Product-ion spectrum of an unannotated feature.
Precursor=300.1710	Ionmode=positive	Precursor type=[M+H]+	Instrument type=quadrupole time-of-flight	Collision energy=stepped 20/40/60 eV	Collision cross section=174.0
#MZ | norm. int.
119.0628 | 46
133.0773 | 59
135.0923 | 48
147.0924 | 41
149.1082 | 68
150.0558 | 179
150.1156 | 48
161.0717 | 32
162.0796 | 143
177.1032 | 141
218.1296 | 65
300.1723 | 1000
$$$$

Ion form [M+H]+; neutral M computed as 300.1710 - 1.0073 = 299.1637.
Of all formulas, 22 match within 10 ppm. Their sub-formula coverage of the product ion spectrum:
C8H23FN7O2P +0.8 ppm, 74%
C17H21N3O2 +1.2 ppm, 88%
C14H22FN3O3 -2.7 ppm, 77%
C10H18FN9O +6.3 ppm, 67%
Highest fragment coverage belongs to C17H21N3O2, which deviates by +1.2 ppm and has RDBE 9.
Proposed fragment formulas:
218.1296 C12H16N3O+, loss of C5H6O
177.1032 C10H13N2O+, loss of C7H9NO
162.0796 C9H10N2O+, loss of C8H12NO
150.1156 C9H14N2+, loss of C8H8NO2
150.0558 C8H8NO2+, loss of C9H14N2
149.1082 C9H13N2+, loss of C8H9NO2
135.0923 C8H11N2+, loss of C9H11NO2
133.0773 C8H9N2+, loss of C9H13NO2
119.0628 C7H7N2+, loss of C10H15NO2
Fragment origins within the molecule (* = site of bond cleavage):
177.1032 *C(=O)N(C)c1ccccc1N(C)C
150.1156 *N(C)c1ccccc1N(C)C
150.0558 *C(=O)c1coc(CC2CC2)n1
149.1082 *N(C)c1ccccc1N(C)C
Identification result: 2-(cyclopropylmethyl)-N-[2-(dimethylamino)phenyl]-N-methyl-1,3-oxazole-4-carboxamide (C17H21N3O2) with SMILES C1CC1Cc1nc(C(=O)N(C)c2ccccc2N(C)C)co1.
